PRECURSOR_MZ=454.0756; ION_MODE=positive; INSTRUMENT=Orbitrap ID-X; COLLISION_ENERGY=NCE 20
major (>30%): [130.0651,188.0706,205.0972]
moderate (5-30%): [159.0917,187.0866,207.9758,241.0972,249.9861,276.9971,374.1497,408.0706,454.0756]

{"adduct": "[M+H]+", "formula": "C22H20BrN3O3", "smiles": "O=C(CCn1ccc2c(Br)cccc21)NC(Cc1c[nH]c2ccccc12)C(=O)O"}
